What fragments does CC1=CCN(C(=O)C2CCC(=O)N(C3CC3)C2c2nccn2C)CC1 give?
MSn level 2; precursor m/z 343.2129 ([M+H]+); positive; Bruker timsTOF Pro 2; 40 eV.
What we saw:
Intense (> 30 %): 82.067	133.077	161.072	163.087	189.067	246.124 | Moderate (5–30 %): 95.062	121.077	135.092	149.072	190.135	191.082
